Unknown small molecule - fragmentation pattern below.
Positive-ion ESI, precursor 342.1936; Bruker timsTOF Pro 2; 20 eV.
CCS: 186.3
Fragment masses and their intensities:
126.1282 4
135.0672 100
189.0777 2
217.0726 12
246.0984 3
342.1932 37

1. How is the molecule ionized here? [M+H]+
2. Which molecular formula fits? C18H23N5O2
3. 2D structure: O=C(Nc1ccnc2ccnn12)C1CC(=O)N(C2CCCCCC2)C1
4. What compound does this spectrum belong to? 1-cycloheptyl-5-oxo-N-{pyrazolo[1,5-a]pyrimidin-7-yl}pyrrolidine-3-carboxamide
